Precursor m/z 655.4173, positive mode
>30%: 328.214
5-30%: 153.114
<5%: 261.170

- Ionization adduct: [2M+H]+
- Formula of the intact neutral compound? C18H25N5O
- Degrees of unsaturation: 9
- List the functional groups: amide
- Compound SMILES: C1c2nnc(CC)n2CCN1C(=O)C1CCC(n2cccc2)CC1
- MS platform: Bruker timsTOF Pro 2
- Collision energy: 20/40/60 eV combined
- Collision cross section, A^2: 252.1
